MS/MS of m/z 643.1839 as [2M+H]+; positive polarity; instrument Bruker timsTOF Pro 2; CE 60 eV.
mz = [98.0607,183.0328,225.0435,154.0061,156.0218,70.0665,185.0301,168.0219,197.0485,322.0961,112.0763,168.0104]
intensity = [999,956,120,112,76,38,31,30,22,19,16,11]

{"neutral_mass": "321.0880", "formula": "C15H16ClN3O3", "fragments": "183.0328 C8H8ClN2O+, 98.0607 C5H8NO+, 70.0665 C4H8N+", "smiles": "COc1c(Cl)cccc1-c1noc(CC2CCCC(=O)N2)n1", "name": "6-{[3-(3-chloro-2-methoxyphenyl)-1,2,4-oxadiazol-5-yl]methyl}piperidin-2-one"}
